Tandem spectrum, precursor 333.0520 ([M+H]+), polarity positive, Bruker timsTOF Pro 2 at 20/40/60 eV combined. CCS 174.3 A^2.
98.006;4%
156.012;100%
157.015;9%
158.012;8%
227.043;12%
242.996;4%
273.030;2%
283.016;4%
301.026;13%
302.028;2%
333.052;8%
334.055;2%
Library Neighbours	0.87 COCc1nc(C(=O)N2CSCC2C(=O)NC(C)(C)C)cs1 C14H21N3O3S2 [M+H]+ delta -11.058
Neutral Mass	332.0442
Formula	C13H11F3N2O3S
Fragments	301.026 C12H8F3N2O2S+, 283.016 C12H6F3N2OS+, 98.006 C4H4NS+
Smiles	COCc1nc(C(=O)Nc2cc(C(F)(F)F)ccc2O)cs1
Name	N-[2-hydroxy-5-(trifluoromethyl)phenyl]-2-(methoxymethyl)-1,3-thiazole-4-carboxamide
